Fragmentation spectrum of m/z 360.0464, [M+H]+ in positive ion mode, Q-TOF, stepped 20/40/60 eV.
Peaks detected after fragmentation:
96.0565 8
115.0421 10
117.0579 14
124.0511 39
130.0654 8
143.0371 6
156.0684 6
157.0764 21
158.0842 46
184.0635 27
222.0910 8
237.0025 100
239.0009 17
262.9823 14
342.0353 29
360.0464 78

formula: C15H14BrN5O
fragments: 342.0353 C15H13BrN5+; 237.0025 C10H10BrN2+; 184.0635 C9H6N5+; 158.0842 C10H10N2+; 124.0511 C5H6N3O+
groups: amide, benzene ring, pyrazole, aryl bromide
smiles: Cc1cc(C(=O)Nc2ccn(C)n2)nn1-c1ccc(Br)cc1
name: 1-(4-bromophenyl)-5-methyl-N-(1-methyl-1H-pyrazol-3-yl)-1H-pyrazole-3-carboxamide
